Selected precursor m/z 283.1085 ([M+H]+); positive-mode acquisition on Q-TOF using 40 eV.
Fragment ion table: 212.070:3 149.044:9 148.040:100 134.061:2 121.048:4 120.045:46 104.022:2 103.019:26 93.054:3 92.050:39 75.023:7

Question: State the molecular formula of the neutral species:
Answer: C16H14N2O3
Question: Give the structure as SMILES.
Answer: NC(=O)c1cccc(C(=O)N2CCOc3ccccc32)c1
